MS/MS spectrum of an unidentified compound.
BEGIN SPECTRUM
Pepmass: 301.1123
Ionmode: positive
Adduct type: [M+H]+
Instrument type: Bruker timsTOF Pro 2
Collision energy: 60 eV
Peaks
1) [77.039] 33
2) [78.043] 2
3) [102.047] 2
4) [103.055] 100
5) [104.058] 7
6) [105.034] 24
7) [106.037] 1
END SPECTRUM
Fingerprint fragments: 77.039 = phenyl
What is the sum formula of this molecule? C15H16N4OS
Which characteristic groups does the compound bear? thioether, benzene ring
Can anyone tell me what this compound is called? 3-{[(5-phenyl-1,3-oxazol-2-yl)methyl]sulfanyl}-5-(propan-2-yl)-1H-1,2,4-triazole
Proposed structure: CC(C)c1nc(SCc2ncc(-c3ccccc3)o2)n[nH]1
